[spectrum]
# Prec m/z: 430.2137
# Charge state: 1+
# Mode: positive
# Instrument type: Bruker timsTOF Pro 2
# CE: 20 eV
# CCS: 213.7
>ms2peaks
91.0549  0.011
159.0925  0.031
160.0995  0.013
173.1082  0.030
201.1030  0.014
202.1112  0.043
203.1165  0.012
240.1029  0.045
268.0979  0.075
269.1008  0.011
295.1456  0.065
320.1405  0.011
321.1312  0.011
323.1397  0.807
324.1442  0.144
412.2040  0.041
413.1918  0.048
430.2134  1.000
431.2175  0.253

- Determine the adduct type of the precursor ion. [M+H]+
- Name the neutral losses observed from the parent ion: H3N (ammonia) to 413.1918, H2O (water) to 412.2040
- Give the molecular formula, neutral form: C26H27N3O3
- Which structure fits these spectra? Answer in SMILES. O=C(NCc1ccccc1)c1ccccc1OCC(=O)N1CCN(c2ccccc2)CC1
- Proper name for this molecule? N-benzyl-2-[2-oxo-2-(4-phenylpiperazin-1-yl)ethoxy]benzamide
